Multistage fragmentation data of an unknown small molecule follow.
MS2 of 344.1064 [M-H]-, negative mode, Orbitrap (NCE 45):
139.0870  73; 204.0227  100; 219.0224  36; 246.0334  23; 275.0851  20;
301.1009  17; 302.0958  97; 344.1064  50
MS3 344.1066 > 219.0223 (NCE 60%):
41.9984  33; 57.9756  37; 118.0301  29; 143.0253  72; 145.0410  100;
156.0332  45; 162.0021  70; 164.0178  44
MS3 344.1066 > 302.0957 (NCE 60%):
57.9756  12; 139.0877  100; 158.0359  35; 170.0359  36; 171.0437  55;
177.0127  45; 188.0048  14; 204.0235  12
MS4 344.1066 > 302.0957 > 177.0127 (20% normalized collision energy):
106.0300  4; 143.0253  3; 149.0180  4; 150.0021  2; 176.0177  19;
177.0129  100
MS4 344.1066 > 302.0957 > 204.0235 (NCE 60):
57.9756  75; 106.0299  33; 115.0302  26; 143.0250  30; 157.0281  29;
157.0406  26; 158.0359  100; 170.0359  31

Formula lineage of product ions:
C17H18N3O3S- -(C7H11NO)-> C10H7N2O2S-
C17H18N3O3S- -(C2H2O)-> C15H16N3O2S- -(C6H10O)-> C9H6N3OS-
{"formula": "C17H19N3O3S", "smiles": "CCC(CC)C(=O)Nc1nc(-c2ccc3c(c2)NC(=O)CO3)cs1"}
